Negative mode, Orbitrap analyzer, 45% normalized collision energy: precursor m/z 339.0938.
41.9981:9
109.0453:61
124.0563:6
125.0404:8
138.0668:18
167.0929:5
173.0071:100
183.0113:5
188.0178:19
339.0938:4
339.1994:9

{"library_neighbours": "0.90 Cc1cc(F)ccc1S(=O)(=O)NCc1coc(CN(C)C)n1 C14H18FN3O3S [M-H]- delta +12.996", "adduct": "[M-H]-", "candidate_formulas": "C15H21N2O3PS (+0.1 ppm), C13H24O6S2 (-1.0 ppm), C14H17FN4O3S (+1.6 ppm); 43 CHNOPSFCl formulas within 5 ppm", "formula": "C14H17FN4O3S", "precursor_ion": "C14H16FN4O3S-", "fragments": "167.0929 C7H11N4O-, 138.0668 C6H8N3O-, 109.0453 C7H6F-, 41.9981 CNO-", "rdbe": "8", "smiles": "Cc1cc(F)cc(S(=O)(=O)N2CCCC(c3n[nH]c(=O)[nH]3)C2)c1"}
